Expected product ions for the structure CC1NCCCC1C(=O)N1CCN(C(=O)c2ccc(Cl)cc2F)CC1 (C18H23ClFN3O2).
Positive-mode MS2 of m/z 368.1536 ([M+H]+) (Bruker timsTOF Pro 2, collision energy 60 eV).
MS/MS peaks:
+++ > 30 %:
98.097, 156.986
++ 5–30 %:
70.066, 128.991, 226.043
+ ≤ 5 %:
82.066, 200.027
CCS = 191.8
